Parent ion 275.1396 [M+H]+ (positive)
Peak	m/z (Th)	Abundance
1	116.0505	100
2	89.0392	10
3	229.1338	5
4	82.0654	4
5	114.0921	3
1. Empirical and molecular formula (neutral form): C15H18N2O3
2. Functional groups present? carboxylic acid, methoxy, tertiary amine, nitrile, benzene ring, pyrrolidine
3. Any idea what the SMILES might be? COCC1(C(=O)O)CCCN1Cc1cccc(C#N)c1
4. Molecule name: 1-[(3-cyanophenyl)methyl]-2-(methoxymethyl)pyrrolidine-2-carboxylic acid
5. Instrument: Bruker timsTOF Pro 2
6. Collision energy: 40 eV
7. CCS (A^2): 166.5
